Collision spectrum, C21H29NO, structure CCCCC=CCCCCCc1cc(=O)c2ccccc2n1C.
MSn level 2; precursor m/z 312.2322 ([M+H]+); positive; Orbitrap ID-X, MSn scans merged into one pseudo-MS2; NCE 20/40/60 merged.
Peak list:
77.0386 (3, C6H5+), 89.0386 (7), 103.0543 (6), 104.0495 (4), 116.0496 (10, C8H6N+), 130.0652 (8, C9H8N+), 131.0493 (6), 132.0571 (4), 143.0731 (5, C10H9N+), 144.0809 (3, C10H10N+), 158.0602 (8, C10H8NO+), 159.0680 (10, C10H9NO+), 172.0760 (3, C11H10NO+), 173.0838 (44, C11H11NO+), 184.0760 (3, C12H10NO+), 186.0916 (100, C12H12NO+), 187.0995 (5, C12H13NO+), 200.1073 (8, C13H14NO+), 312.2326 (69, C21H30NO+)
